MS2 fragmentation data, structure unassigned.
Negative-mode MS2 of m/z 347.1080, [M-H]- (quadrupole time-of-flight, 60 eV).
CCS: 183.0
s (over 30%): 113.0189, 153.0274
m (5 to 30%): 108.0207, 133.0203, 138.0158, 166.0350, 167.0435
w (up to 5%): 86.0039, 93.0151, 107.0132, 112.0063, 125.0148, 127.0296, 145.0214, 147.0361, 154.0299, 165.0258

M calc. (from [M-H]-): 347.1080 + 1.0073 = 348.1153 Da
95 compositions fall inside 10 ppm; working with C15H14F2N6O2 (+1.9 ppm; RDBE 11).
Peak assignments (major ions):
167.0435 C8H5F2N2-, loss of C7H8N4O2
153.0274 C7H3F2N2-, loss of C8H10N4O2
147.0361 C8H4FN2-, loss of C7H9FN4O2
138.0158 C7H2F2N-, loss of C8H11N5O2
133.0203 C7H2FN2-, loss of C8H11FN4O2
127.0296 C8H3N2-, loss of C7H10F2N4O2
108.0207 C4H2N3O-, loss of C11H11F2N3O
The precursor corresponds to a C15H14F2N6O2 species with structure CNC(=O)Cn1cc(NC(=O)Cn2cnc3cc(F)c(F)cc32)cn1.
